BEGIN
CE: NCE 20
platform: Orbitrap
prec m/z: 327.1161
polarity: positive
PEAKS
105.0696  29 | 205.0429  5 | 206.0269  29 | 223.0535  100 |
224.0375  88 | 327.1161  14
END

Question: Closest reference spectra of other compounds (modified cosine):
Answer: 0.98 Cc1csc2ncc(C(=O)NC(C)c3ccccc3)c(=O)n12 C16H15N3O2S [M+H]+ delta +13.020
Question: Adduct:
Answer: [M+H]+
Question: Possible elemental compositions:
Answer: C18H18N2O2S (-0.2 ppm), C10H19F5N2O2S (+0.3 ppm), C9H20FN6O2PS (-0.6 ppm), C15H22ClF3S (+1.7 ppm), C15H16F2N2O4 (+3.1 ppm); 31 CHNOPSFCl formulas within 5 ppm
Question: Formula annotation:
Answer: C18H18N2O2S
Question: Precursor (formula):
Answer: C18H19N2O2S+
Question: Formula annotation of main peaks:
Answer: 223.0535 C10H11N2O2S+; 206.0269 C10H8NO2S+; 105.0696 C8H9+
Question: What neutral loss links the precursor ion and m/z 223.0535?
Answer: C8H8
Question: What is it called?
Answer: 2,5-DIMETHYL-4-OXO-N-(1-PHENYLETHYL)-4H,5H-THIENO[3,2-C]PYRIDINE-3-CARBOXAMIDE
Question: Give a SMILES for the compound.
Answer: Cc1sc2ccn(C)c(=O)c2c1C(=O)NC(C)c1ccccc1
